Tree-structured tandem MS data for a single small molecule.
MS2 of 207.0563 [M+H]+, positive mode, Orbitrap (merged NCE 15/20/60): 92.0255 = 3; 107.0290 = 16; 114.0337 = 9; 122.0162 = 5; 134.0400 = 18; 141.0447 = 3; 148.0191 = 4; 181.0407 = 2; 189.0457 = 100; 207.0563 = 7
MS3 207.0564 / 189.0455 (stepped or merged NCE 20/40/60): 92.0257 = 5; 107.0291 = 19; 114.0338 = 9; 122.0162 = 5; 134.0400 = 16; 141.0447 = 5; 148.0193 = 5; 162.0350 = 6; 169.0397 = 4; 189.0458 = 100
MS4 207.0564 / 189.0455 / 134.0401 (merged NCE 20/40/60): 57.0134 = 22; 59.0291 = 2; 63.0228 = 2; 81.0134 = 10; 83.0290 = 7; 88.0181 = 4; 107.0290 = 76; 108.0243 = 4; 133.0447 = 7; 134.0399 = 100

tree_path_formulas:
C10H8FN2O2+, minus H2O gives C10H6FN2O+, minus C2HNO gives C8H5FN+
1. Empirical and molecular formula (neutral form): C10H7FN2O2
2. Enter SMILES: O=C(O)c1c(F)cccc1-n1cccn1
